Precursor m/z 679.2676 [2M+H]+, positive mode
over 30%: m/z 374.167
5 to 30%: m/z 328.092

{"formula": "C15H16F3N5O", "instrument": "Bruker timsTOF Pro 2", "collision_energy": "20/40/60 eV combined", "ccs": "235.4"}
